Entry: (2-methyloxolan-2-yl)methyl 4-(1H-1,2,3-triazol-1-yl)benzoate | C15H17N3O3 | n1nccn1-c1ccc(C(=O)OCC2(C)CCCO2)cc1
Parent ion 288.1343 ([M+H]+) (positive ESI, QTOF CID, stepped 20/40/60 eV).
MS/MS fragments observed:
BEGIN PEAKS
65.039[3%] "C5H5+"
77.039[6%] "C6H5+"
78.047[9%] "C6H6+"
89.039[2%] "C7H5+"
90.046[2%] "C7H6+"
91.054[19%] "C7H7+"
105.034[4%] "C7H5O+"
107.049[3%] "C7H7O+"
116.050[4%]
117.058[13%]
121.029[4%] "C7H5O2+"
148.040[6%]
190.062[100%] "C9H8N3O2+"
288.135[81%] "C15H18N3O3+"
END PEAKS
Ion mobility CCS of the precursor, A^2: 179.0
